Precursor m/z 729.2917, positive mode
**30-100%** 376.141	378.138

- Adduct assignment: [2M+Na]+
- Formula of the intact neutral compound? C17H24ClN3O3
- double_bond_equivalents: 7
- Instrument: Bruker timsTOF Pro 2
- Collision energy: stepped 20/40/60 eV
- CCS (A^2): 248.1
